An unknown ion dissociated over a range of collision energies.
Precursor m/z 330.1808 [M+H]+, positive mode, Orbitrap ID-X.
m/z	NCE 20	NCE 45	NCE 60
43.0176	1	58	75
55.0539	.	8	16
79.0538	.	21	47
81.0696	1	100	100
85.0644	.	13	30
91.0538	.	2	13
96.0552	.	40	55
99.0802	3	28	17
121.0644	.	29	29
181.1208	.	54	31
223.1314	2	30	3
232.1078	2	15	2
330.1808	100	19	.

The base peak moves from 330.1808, C18H24N3O3+, at the lowest energy to 81.0696, C6H9+, at the highest.
Formula	C18H23N3O3
Smiles	Cc1ccccc1OCC(=O)Nc1cnn(CC2CCCCO2)c1
